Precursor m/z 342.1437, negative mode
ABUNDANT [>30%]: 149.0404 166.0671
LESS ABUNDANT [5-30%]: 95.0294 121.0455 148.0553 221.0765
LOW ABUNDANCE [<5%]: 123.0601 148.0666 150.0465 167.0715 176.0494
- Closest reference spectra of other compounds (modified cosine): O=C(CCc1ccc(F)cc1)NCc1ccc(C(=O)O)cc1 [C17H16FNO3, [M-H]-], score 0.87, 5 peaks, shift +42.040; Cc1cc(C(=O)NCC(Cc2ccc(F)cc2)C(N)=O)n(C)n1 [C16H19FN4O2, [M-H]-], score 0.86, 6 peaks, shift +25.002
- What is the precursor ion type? [M-H]-
- Neutral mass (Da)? 343.1508
- Formula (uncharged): C16H20F3N3O2
- What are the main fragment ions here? 166.0671 C9H9FNO-; 149.0404 C9H6FO-; 148.0553 C9H7FN-; 121.0455 C8H6F-; 95.0294 C6H4F-
- Top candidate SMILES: NC(=O)C(CNC(=O)N1CCC(F)(F)CC1)Cc1ccc(F)cc1
- Name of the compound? 3-[(4,4-difluoropiperidine-1-carbonyl)amino]-2-[(4-fluorophenyl)methyl]propanamide
- Which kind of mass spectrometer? Bruker timsTOF Pro 2
- CE: 40 eV
- Collision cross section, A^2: 188.2
